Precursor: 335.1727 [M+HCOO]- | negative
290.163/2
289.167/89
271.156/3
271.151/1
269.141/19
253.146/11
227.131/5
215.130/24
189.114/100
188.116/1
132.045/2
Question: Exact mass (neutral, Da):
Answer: 290.1743
Question: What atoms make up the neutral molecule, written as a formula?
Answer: C15H22N4O2
Question: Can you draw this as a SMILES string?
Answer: CC(C)(C)c1cc2c(NC3CC(O)C(O)C3)nccn2n1
Question: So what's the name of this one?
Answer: (1R,2S)-4-({2-tert-butylpyrazolo[1,5-a]pyrazin-4-yl}amino)cyclopentane-1,2-diol
Question: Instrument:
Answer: Bruker timsTOF Pro 2
Question: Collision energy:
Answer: 40 eV
Question: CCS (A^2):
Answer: 184.5
